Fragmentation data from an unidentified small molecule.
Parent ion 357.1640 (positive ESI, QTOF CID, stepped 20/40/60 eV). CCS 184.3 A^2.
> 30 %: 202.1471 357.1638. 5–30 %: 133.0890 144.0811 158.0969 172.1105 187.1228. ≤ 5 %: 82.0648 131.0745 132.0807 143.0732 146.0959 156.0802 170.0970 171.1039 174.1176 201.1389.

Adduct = [M+H]+
Formula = C20H24N2O2S
Smiles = c1(S(=O)(=O)N2c3ccc(C)cc3C3CN(C)CCC32)ccc(C)cc1
Name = 2,8-dimethyl-5-(4-methylbenzenesulfonyl)-1H,2H,3H,4H,4aH,5H,9bH-pyrido[4,3-b]indole
